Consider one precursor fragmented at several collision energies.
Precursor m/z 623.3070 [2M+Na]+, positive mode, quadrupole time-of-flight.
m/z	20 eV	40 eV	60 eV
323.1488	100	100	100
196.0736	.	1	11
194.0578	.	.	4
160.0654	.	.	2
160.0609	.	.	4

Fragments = 323.1488 C16H20N4NaO2+
Formula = C16H20N4O2
Smiles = c1(C(=O)N2CCC(OC)C2)cn(CCc2ccccc2)nn1
